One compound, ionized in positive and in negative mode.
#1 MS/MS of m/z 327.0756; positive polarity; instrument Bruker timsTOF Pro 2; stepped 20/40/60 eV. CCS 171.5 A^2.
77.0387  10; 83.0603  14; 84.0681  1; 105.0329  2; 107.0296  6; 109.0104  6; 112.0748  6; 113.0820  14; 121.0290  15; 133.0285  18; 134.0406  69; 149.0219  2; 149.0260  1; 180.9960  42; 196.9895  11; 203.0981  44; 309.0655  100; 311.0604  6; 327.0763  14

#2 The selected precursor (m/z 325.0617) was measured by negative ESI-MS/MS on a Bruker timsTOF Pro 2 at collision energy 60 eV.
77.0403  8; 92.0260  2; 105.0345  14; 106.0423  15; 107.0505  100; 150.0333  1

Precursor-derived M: 326.0683 from 327.0756 as [M+H]+, 326.0690 from 325.0617 as [M-H]-.
Question: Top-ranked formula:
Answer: C12H14N4O5S
Question: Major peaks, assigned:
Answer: from the [M+H]+ precursor, 309.0655 C12H13N4O4S+, 180.9960 C8H5O3S+, 133.0285 C8H5O2+, 121.0290 C7H5O2+, 113.0820 C4H9N4+
Question: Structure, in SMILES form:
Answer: Cc1cc(C(=O)O)c(O)c(S(=O)(=O)Nc2nnn(C)c2C)c1
